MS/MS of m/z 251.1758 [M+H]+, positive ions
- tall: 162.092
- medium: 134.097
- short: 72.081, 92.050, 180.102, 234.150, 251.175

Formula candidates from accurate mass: C7H22N8S (-1.2 ppm), C14H22N2O2 (+1.6 ppm), C12H27O3P (-5.0 ppm), C13H27ClO2 (-5.7 ppm); 7 CHNOPSFCl formulas within 10 ppm
What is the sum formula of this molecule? C14H22N2O2
Unsaturation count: 5
Translate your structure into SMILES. CCC(CO)NC(=O)c1cccc(NC(C)C)c1
MS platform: Bruker timsTOF Pro 2
Which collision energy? 20 eV
Collision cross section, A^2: 164.4
